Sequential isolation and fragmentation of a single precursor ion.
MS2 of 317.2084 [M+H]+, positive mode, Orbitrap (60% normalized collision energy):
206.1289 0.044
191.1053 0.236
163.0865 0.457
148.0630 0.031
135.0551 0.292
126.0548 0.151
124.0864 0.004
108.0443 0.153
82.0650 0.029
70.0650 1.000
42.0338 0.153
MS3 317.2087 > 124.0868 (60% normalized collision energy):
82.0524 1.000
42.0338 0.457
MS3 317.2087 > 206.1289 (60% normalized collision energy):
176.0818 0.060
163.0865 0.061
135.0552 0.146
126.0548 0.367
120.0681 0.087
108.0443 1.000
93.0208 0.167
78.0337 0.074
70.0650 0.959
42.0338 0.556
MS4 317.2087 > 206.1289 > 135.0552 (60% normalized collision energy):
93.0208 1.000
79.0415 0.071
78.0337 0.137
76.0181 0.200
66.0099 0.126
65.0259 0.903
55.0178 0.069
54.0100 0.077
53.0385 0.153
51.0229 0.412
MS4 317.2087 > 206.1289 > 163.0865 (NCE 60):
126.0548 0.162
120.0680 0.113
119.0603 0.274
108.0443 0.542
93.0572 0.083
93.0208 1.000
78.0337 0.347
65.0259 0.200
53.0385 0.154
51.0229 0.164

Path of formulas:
C16H25N6O+ -(C10H15N3O)-> C6H10N3+
C16H25N6O+ -(C5H9N3)-> C11H16N3O+ -(C4H9N)-> C7H7N2O+
C16H25N6O+ -(C5H9N3)-> C11H16N3O+ -(C2H5N)-> C9H11N2O+
Proposed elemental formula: C16H24N6O. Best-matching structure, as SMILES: CCn1c(C)nnc1CN1CCN(c2cncc(OC)c2)CC1. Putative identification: 1-[(4-ethyl-5-methyl-4H-1,2,4-triazol-3-yl)methyl]-4-(5-methoxypyridin-3-yl)piperazine.
